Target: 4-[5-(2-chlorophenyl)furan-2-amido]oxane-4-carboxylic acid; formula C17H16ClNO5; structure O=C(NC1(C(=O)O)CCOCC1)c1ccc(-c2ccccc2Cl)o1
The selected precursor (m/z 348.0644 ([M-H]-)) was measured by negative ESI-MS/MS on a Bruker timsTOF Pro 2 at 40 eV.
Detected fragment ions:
Abundant: m/z 177.011 [C10H6ClO-], 143.050 [C10H7O-], 304.074 [C16H15ClNO3-], 192.066 [C10H10NO3-]
Less abundant: m/z 238.087 [C15H12NO2-], 134.999, 178.007, 162.056 [C9H8NO2-], 218.039 [C12H9ClNO-]
Low abundance: m/z 185.060, 210.092, 157.067
Ion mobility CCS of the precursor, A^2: 185.3
